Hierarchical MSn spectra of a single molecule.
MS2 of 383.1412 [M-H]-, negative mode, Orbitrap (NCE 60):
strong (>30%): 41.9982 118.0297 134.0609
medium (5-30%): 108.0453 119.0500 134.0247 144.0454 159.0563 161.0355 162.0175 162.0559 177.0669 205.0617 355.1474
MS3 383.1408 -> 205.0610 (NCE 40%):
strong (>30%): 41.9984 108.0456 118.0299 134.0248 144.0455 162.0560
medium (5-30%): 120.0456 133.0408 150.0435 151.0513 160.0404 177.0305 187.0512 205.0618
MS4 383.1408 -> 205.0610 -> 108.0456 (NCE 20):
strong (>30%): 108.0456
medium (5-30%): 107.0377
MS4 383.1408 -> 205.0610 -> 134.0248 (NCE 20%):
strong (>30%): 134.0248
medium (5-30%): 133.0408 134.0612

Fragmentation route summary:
C21H20FN2O4- -(C11H11FO)-> C10H9N2O3- -(C4H3NO2)-> C6H6NO-
C21H20FN2O4- -(C11H11FO)-> C10H9N2O3- -(C3H5NO)-> C7H4NO2-
Formula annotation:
C21H21FN2O4
Annotated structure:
N1C(=O)C(C)Oc2c1cccc2C(=O)NC1(c2ccc(F)cc2)CCOCC1
